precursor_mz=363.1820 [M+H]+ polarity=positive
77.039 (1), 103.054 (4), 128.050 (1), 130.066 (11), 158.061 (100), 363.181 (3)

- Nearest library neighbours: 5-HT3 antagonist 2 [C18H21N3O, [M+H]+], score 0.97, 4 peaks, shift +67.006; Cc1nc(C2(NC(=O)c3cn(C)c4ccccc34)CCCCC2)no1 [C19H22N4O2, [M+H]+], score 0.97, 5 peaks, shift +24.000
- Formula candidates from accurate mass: C21H22N4O2 (+1.2 ppm), C20H26O6 (+4.9 ppm), C21H27FO2S (+8.7 ppm), C16H20F2N8 (-8.8 ppm), C19H32Cl2O2 (-8.9 ppm); 68 CHNOPSFCl formulas within 10 ppm
- what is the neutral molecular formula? C21H22N4O2
- Write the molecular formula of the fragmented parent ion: C21H23N4O2+
- Substructures: amide; benzene ring; pyridine; indole; piperidine
- What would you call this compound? 1-(1-methyl-1H-indole-3-carbonyl)-N-(pyridin-2-yl)piperidine-4-carboxamide
- Can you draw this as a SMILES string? c1cccc(NC(=O)C2CCN(C(=O)c3cn(C)c4ccccc34)CC2)n1
- MS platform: Bruker timsTOF Pro 2
- Energy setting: stepped 20/40/60 eV
- CCS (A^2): 183.7
